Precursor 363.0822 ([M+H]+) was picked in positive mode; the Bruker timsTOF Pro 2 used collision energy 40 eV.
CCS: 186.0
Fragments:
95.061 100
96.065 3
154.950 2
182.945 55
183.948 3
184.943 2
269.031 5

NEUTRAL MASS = 362.0742
PRECURSOR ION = C16H20BrN4O+
FRAGMENTS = 269.031 C11H14BrN2O+, 182.945 C7H4BrO+, 95.061 C5H7N2+
FORMULA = C16H19BrN4O
RDBE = 9
GROUPS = amide, tertiary amine, benzene ring, piperazine, pyrazole, aryl bromide
NAME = 1-(4-bromobenzoyl)-4-[(3-methyl-1H-pyrazol-4-yl)methyl]piperazine
SMILES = Cc1n[nH]cc1CN1CCN(C(=O)c2ccc(Br)cc2)CC1
